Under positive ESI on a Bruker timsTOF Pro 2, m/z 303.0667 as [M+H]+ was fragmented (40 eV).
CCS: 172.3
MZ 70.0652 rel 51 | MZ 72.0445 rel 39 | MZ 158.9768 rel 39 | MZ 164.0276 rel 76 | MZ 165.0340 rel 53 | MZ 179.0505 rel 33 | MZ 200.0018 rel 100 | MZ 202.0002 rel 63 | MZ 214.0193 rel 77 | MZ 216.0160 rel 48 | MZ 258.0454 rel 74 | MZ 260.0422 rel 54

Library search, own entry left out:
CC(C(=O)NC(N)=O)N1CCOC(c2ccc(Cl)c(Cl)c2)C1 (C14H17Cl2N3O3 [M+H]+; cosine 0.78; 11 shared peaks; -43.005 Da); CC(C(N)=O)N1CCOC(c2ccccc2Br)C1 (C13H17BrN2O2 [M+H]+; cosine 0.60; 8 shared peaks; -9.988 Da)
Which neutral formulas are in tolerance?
C7H13F2N4O5P (+0.9 ppm), C13H16Cl2N2O2 (+1.8 ppm), C10H15N4O3PS (-2.7 ppm), C8H18N2O6S2 (-4.0 ppm), C7H10F4N6OS (+7.1 ppm); 66 CHNOPSFCl formulas within 10 ppm
Which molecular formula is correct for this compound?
C13H16Cl2N2O2
Resolved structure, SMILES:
CC(C(N)=O)N1CCOC(c2ccc(Cl)c(Cl)c2)C1
